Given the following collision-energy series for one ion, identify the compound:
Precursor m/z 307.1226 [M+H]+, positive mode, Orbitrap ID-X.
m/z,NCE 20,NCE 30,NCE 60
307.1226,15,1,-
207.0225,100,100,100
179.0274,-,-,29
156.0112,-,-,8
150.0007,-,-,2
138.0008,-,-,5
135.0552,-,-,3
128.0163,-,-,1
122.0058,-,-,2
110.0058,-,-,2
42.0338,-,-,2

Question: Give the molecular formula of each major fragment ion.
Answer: 207.0225 C9H7N2O2S+; 179.0274 C8H7N2OS+
Question: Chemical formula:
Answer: C14H18N4O2S
Question: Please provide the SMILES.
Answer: Cc1c(C(=O)N2CCN(C)CC2)sc2ncn(C)c(=O)c12
